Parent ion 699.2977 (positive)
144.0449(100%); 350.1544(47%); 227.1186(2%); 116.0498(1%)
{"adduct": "[2M+H]+", "neutral_mass": "349.1460", "formula": "C17H23N3O3S", "smiles": "CCN(C1CCN(C(=O)c2ccc3cc[nH]c3c2)CC1)S(C)(=O)=O", "instrument": "Bruker timsTOF Pro 2", "collision_energy": "40 eV", "ccs": "246.6"}
